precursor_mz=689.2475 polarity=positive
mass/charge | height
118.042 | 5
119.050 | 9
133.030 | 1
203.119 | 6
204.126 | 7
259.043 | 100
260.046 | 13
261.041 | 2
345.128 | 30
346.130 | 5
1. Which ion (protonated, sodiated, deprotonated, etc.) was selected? [2M+H]+
2. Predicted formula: C18H20N2O3S
3. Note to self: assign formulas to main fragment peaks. 259.043 C14H11O3S+, 204.126 C12H16N2O+, 203.119 C12H15N2O+, 119.050 C8H7O+
4. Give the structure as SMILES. NC1CCN(C(=O)c2cccc(CS(=O)(=O)c3ccccc3)c2)C1
5. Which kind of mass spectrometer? Bruker timsTOF Pro 2
6. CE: 60 eV
7. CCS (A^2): 256.4
